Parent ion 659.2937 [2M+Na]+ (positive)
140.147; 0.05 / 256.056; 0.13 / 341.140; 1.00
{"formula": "C16H22N4OS", "instrument": "Bruker timsTOF Pro 2", "collision_energy": "40 eV", "ccs": "269.9"}
